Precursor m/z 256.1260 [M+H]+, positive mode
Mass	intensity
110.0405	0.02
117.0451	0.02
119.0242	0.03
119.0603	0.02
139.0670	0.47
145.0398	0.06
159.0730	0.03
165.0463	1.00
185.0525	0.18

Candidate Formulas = C7H21N5OS2 (-0.1 ppm), C14H19ClFN (-1.1 ppm), C12H15F2N3O (+1.6 ppm), C9H22ClN3OS (+5.9 ppm), C12H18FN3S (-7.1 ppm); 12 CHNOPSFCl formulas within 10 ppm
Formula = C12H15F2N3O
Fragments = 185.0525 C8H7F2N2O+; 165.0463 C8H6FN2O+; 139.0670 C7H8FN2+
Smiles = Cc1cc(NC(=O)NC2CC2C)cnc1C(F)F
Instrument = Bruker timsTOF Pro 2
Collision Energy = 40 eV
Ccs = 158.5
